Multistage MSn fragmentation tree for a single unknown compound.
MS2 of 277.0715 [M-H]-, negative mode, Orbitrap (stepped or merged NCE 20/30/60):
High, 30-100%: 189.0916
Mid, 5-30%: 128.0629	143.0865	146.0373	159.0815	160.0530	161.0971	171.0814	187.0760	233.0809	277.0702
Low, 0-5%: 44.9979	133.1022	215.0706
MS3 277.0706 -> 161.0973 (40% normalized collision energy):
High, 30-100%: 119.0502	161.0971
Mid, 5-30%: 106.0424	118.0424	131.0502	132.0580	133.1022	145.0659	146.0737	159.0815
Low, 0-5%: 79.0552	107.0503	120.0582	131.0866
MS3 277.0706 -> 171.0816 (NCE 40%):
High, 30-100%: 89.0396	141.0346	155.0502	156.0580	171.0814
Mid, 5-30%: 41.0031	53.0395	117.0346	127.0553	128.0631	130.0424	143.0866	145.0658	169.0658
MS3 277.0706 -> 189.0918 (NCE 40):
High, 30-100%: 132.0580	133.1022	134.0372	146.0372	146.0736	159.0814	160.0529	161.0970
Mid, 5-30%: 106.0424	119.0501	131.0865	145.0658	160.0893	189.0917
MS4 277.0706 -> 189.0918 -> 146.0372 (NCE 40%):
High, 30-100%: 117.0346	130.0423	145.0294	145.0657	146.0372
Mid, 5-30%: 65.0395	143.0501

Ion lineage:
C14H13O6- -(C3O5)-> C11H13O-
C14H13O6- -(C2H2O5)-> C12H11O-
C14H13O6- -(C2O4)-> C12H13O2- -(C3H7)-> C9H6O2-
Give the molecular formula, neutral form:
C14H14O6
Structural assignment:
CCC1C(=O)OC23C=CC4C(C(=O)O)=COC(OC12)C43
Name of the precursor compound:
beta-Dihydroplumericinic acid
Known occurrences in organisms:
Himatanthus phagedaenicus
